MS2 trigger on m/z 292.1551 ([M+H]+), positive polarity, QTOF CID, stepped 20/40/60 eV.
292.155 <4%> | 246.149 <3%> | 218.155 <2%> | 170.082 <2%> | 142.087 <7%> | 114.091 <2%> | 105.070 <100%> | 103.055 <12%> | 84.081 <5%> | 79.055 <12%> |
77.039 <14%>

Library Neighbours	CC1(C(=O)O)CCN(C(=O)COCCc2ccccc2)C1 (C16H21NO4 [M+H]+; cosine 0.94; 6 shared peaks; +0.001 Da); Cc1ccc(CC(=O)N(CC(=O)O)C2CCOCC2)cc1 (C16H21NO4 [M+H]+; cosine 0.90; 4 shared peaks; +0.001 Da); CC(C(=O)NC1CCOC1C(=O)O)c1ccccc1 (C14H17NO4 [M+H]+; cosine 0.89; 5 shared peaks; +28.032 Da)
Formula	C16H21NO4
Smiles	c1ccccc1CCOCC(=O)N1CCCCC1C(=O)O
